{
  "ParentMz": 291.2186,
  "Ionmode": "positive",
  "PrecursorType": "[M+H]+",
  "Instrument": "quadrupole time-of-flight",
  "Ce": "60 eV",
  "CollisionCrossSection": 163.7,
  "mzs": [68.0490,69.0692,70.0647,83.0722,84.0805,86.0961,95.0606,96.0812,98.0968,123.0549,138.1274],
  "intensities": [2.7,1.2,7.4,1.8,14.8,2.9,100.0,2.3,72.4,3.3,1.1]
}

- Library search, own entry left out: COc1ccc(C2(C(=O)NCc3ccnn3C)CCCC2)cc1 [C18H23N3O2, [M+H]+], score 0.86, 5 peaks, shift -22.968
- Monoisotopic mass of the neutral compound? 290.2107
- Formula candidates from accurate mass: C16H26N4O (+2.3 ppm), C14H31N2O2P (-3.4 ppm), C15H31ClN2O (-4.0 ppm); 8 CHNOPSFCl formulas within 10 ppm
- MolecularFormula: C16H26N4O
- Key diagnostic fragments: 84.0805 = tetrahydropyridinium (piperidine type), 70.0647 = pyrrolinium (proline/pyrrolidine immonium)
- Functional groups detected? amide, tertiary amine, piperidine, pyrrolidine, pyrazole
- Structure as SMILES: Cn1cc(CC(=O)N2CCC(CN3CCCCC3)C2)cn1
